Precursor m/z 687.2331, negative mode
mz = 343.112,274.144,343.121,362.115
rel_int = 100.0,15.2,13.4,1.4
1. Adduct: [2M-H]-
2. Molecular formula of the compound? C18H20N2O3S
3. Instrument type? Bruker timsTOF Pro 2
4. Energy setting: 40 eV
5. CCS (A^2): 290.2
